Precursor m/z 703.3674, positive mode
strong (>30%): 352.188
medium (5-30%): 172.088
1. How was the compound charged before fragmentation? [2M+H]+
2. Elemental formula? C18H21N7O
3. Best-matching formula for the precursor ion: C36H43N14O2+
4. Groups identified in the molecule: amide, pyridine, pyrazole
5. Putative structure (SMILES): Cn1cnc(C(=O)N2Cc3cnn(-c4ccccn4)c3CC(C)(C)C2)n1
6. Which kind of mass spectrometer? Bruker timsTOF Pro 2
7. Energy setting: 40 eV
8. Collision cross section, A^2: 249.9
